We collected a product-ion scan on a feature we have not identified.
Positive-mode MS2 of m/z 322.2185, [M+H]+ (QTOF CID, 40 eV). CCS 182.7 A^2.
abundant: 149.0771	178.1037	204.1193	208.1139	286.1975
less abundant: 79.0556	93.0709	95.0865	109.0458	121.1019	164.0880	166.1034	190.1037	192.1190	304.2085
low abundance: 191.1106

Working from [M+H]+: M = 322.2185 - 1.0073 = 321.2112 Da.
11 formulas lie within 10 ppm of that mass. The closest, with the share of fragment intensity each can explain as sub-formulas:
C19H28FNO2 +2.5 ppm, 76%
C22H27NO +6.1 ppm, 31%
C14H31N3O3S +8.1 ppm, 59%
Discriminating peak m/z 149.0771: C19H28FNO2 explains as C10H10F+; C14H31N3O3S has no candidate.
Selected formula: C19H28FNO2 (error +2.5 ppm, RDBE 6).
Annotated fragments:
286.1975 C19H25FN+, loss of two waters (H4O2)
208.1139 C12H15FNO+, loss of C7H14O
204.1193 C13H15FN+, loss of C6H14O2
178.1037 C11H13FN+, loss of C8H16O2
149.0771 C10H10F+, loss of C9H19NO2
This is 1-{3-[3-(2-fluorophenyl)pyrrolidin-1-yl]-2-hydroxypropyl}cyclohexan-1-ol (C19H28FNO2): OC(CN1CCC(c2ccccc2F)C1)CC1(O)CCCCC1
Stereochemistry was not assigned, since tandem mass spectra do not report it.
